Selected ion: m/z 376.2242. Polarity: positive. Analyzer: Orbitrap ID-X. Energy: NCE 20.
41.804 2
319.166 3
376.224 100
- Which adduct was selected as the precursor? [M+H]+
- Monoisotopic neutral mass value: 375.2171
- Formulas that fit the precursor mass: C21H25N7 (-0.6 ppm), C13H29N9O2S (+1.1 ppm), C23H28F3N (-1.2 ppm), C11H31FN7O4P (+2.7 ppm); 20 CHNOPSFCl formulas within 5 ppm
- Which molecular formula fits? C21H25N7
- Structure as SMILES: Cc1cc(Nc2cc(N3CCN(C)CC3)nc(C=Cc3ccccc3)n2)n[nH]1
